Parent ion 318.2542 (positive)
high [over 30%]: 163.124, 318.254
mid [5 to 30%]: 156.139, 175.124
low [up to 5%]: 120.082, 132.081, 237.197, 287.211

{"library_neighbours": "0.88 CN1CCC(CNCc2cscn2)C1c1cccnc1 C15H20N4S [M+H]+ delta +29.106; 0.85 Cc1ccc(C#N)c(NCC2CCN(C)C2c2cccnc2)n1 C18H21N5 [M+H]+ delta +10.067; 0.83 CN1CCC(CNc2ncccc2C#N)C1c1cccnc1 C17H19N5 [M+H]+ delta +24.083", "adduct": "[M+H]+", "neutral_mass": "317.2467", "formula": "C19H31N3O", "smiles": "C1(CNC(C)CC2CCOCC2)CCN(C)C1c1cccnc1", "instrument": "Bruker timsTOF Pro 2", "collision_energy": "20 eV", "ccs": "181.9"}
